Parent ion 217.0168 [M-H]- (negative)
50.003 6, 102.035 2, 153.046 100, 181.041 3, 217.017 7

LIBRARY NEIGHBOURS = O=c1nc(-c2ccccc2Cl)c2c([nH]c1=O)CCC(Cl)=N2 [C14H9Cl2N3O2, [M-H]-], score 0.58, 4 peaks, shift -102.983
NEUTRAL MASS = 218.0247
FORMULA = C11H7ClN2O
PRECURSOR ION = C11H6ClN2O-
FRAGMENTS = 181.041 C11H5N2O-; 153.046 C10H5N2-; 50.003 C3N-
GROUPS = benzene ring; indole; aryl chloride
SMILES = Clc1ncoc1-c1c[nH]c2ccccc12
NAME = Streptochlorin
MAIN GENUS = Actinoalloteichus
INSTRUMENT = Orbitrap ID-X, MSn scans merged into one pseudo-MS2
COLLISION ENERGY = NCE 15/20/40/60 merged
